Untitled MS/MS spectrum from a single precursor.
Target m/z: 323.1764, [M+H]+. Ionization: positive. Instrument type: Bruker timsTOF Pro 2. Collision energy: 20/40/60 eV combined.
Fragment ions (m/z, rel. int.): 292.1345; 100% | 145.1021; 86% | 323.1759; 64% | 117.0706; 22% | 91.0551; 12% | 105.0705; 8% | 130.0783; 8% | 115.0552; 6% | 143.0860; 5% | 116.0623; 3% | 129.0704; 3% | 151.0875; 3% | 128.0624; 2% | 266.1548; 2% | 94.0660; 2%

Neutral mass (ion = [M+H]+): 323.1764 - 1.0073 = 322.1691 Da.
Mass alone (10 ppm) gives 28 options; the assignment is C20H22N2O2, error +3.1 ppm, RDBE 11.
Here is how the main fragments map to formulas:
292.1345 C19H18NO2+, loss of methylamine (CH5N)
145.1021 C11H13+, loss of C9H10N2O2
143.0860 C11H11+, loss of C9H12N2O2
130.0783 C10H10+, loss of C10H13N2O2
117.0706 C9H9+, loss of C11H14N2O2
116.0623 C9H8+, loss of C11H15N2O2
115.0552 C9H7+, loss of C11H16N2O2
105.0705 C8H9+, loss of C12H14N2O2
91.0551 C7H7+, loss of C13H16N2O2; benzyl/tropylium
Substructures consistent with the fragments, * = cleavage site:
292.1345 *C(=O)c1cccc(NC(=O)C2(C)CCCc3ccccc32)c1
145.1021 *C1(C)CCCc2ccccc21
143.0860 *C1(C)CCCc2ccccc21
130.0783 *C1(*)CCCc2ccccc21
Formula C20H22N2O2 - structure CNC(=O)c1cccc(NC(=O)C2(C)CCCc3ccccc32)c1.
